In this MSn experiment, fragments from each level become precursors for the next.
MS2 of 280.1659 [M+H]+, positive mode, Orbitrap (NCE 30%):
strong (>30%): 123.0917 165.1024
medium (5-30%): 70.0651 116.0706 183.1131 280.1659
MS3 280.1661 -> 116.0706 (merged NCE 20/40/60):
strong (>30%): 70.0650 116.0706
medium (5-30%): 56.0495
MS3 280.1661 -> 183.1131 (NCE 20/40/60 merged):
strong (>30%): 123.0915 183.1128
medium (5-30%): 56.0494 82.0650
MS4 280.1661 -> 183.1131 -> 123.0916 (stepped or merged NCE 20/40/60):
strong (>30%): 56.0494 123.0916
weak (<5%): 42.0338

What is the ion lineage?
C14H22N3O3+ -(C9H12N2O)-> C5H10NO2+
{"formula": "C14H21N3O3", "smiles": "Cc1nn(C)c(C)c1CCC(=O)N1CCCC1C(=O)O"}
